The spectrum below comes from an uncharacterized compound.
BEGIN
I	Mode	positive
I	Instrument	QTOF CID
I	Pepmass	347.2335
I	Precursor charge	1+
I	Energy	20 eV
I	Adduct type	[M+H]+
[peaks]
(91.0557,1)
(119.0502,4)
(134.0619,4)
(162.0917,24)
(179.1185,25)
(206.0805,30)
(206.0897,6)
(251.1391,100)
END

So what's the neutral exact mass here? 346.2256. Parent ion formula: C20H31N2O3+. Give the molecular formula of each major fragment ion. 251.1391 C13H19N2O3+, 206.0805 C11H12NO3+, 179.1185 C10H15N2O+. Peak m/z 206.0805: C11H12NO3+. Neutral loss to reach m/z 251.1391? C7H12. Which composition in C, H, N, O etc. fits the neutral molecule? C20H30N2O3. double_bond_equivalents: 7. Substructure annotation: amide; benzene ring. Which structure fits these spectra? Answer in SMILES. CC(OC1CCCCCC1)C(=O)NCc1cccc(C(=O)N(C)C)c1.
